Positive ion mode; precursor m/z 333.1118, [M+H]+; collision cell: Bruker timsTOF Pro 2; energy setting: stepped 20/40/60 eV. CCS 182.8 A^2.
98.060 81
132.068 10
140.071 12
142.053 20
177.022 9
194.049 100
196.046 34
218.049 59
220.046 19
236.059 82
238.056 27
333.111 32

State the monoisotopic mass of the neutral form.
332.1040
What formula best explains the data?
C16H17ClN4O2
Can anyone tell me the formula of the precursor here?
C16H18ClN4O2+
functional_groups:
amide; lactam; benzene ring; pyrazole; aryl chloride
SMILES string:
O=C(CC1CCCC(=O)N1)Nc1ccn(-c2ccc(Cl)cc2)n1
State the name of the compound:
N-[1-(4-chlorophenyl)-1H-pyrazol-3-yl]-2-(6-oxopiperidin-2-yl)acetamide
